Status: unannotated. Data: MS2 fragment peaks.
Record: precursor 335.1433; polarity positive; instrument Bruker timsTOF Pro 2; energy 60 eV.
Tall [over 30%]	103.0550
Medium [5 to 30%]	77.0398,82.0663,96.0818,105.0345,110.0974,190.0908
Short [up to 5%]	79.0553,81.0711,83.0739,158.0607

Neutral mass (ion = [M+H]+): 335.1433 - 1.0073 = 334.1360 Da.
Elemental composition C17H22N2O3S (+2.7 ppm, RDBE 8), picked from 62 formulas within 10 ppm.
Fragment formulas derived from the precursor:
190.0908 C8H16NO2S+, loss of C9H7NO
110.0974 C7H12N+, loss of C10H11NO3S
96.0818 C6H10N+, loss of C11H13NO3S
83.0739 C5H9N+, loss of C12H14NO3S
82.0663 C5H8N+, loss of C12H15NO3S
81.0711 C6H9+, loss of C11H14N2O3S
77.0398 C6H5+, loss of C11H18N2O3S; phenyl
Matched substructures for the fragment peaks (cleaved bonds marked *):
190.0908 *CN1CCCCC1CS(C)(=O)=O
110.0974 *CC1CCCCN1C*
83.0739 *C1CCCCN1*
82.0663 *C1CCCCN1*
Conclusion: 2-(methanesulfonylmethyl)-1-[(5-phenyl-1,3-oxazol-2-yl)methyl]piperidine, C17H22N2O3S, CS(=O)(=O)CC1CCCCN1Cc1ncc(-c2ccccc2)o1.
